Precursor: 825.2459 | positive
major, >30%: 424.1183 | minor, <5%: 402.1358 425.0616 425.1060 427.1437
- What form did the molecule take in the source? [2M+Na]+
- Which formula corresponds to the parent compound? C22H16FN5O2
- Main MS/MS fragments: 424.1183 C22H16FN5NaO2+
- MS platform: Bruker timsTOF Pro 2
- Collision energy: 20 eV
- Collision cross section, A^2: 280.1
